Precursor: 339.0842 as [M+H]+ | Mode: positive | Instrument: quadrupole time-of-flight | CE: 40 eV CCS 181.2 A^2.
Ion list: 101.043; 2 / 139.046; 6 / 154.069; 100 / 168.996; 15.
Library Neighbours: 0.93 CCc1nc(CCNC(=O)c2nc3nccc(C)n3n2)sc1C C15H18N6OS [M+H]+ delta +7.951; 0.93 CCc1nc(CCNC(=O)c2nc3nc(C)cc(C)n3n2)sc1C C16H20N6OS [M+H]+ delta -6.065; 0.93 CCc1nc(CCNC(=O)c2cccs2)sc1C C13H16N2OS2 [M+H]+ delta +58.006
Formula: C15H18N2O3S2
Precursor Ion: C15H19N2O3S2+
Groups: ester; amide; methoxy; thiophene; thiazole
Smiles: CCc1nc(CCNC(=O)c2ccc(C(=O)OC)s2)sc1C
Name: methyl 5-{[2-(4-ethyl-5-methyl-1,3-thiazol-2-yl)ethyl]carbamoyl}thiophene-2-carboxylate
